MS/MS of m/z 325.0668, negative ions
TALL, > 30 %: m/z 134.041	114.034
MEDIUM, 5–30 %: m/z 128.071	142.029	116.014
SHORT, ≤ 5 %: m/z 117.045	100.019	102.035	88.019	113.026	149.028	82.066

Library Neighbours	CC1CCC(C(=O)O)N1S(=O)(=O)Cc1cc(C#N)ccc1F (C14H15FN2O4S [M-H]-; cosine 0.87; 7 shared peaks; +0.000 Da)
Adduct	[M-H]-
Neutral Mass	326.0737
Formula	C14H15FN2O4S
Smiles	CC1(C(=O)O)CCCN1S(=O)(=O)Cc1cc(C#N)ccc1F
Name	(2S)-1-[(5-cyano-2-fluorophenyl)methanesulfonyl]-2-methylpyrrolidine-2-carboxylic acid
Instrument	Bruker timsTOF Pro 2
Collision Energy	60 eV
Ccs	167.6
